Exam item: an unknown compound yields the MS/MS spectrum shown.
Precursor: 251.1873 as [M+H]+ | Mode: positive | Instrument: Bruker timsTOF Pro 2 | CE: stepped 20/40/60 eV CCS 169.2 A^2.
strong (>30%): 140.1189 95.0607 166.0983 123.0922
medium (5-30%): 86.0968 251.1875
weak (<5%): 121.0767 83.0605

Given [M+H]+, one obtains M = 251.1873 - 1.0073 = 250.1800 Da.
Neutral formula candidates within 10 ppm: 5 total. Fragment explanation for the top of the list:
C10H23FN4O2 -1.9 ppm, 7%
C13H22N4O +2.6 ppm, 100%
C11H27N2O2P -4.0 ppm, 7%
C12H27ClN2O -4.7 ppm, 7%
Best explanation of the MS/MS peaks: C13H22N4O (+2.6 ppm, RDBE 5).
Major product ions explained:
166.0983 C8H12N3O+, loss of C5H11N
140.1189 C7H14N3+, loss of C6H9NO
123.0922 C7H11N2+, loss of C6H12N2O
121.0767 C7H9N2+, loss of C6H14N2O
95.0607 C5H7N2+, loss of C8H16N2O
86.0968 C5H12N+, loss of C8H11N3O
Possible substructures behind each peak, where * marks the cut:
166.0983 *C(=O)NCCCc1cn[nH]c1C
140.1189 *NCCCc1cn[nH]c1C
123.0922 *CCCc1cn[nH]c1C
121.0767 *CCCc1cn[nH]c1C
So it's Cc1[nH]ncc1CCCNC(=O)NC1CCCC1, which fits C13H22N4O.
